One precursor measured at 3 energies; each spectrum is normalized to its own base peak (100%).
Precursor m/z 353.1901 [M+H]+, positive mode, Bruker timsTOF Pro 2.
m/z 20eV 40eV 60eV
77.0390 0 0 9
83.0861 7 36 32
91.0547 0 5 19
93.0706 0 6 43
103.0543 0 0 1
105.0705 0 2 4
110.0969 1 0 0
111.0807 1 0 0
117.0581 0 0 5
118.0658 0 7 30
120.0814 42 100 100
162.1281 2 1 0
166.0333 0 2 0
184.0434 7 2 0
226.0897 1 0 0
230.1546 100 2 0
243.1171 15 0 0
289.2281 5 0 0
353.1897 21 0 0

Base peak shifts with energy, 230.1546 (C15H20NO+) first, then 120.0814 (C8H10N+) at the top of the ramp.
Q: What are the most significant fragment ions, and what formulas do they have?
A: 243.1171 C11H19N2O2S+; 230.1546 C15H20NO+; 120.0814 C8H10N+; 118.0658 C8H8N+; 93.0706 C7H9+; 91.0547 C7H7+; 83.0861 C6H11+
Q: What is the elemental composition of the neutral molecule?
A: C18H28N2O3S
Q: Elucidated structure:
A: CC(C)NS(=O)(=O)Cc1ccccc1CNC(=O)C1CCCCC1
